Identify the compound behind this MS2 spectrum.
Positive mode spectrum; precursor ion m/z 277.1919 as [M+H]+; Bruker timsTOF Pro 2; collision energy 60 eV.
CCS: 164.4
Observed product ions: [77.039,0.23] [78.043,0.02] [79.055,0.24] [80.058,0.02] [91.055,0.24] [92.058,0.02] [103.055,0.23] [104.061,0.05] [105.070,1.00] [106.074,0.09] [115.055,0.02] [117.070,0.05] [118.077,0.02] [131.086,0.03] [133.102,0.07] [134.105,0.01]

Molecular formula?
C16H24N2O2
Please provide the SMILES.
CCc1ccc(CCN2CCOC(C)C2C(N)=O)cc1
